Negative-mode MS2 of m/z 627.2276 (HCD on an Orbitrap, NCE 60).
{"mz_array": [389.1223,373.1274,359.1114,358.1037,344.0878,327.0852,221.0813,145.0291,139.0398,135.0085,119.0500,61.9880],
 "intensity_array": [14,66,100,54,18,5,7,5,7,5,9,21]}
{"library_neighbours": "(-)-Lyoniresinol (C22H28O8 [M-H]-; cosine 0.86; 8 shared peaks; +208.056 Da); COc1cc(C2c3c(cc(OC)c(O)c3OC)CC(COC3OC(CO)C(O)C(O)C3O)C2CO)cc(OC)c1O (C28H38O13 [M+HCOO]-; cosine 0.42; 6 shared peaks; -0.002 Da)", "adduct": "[M+HCOO]-", "formula": "C28H38O13", "smiles": "COc1cc(C2c3cc(OC)c(OC4OC(CO)C(O)C(O)C4O)c(OC)c3CC(CO)C2CO)cc(OC)c1O"}
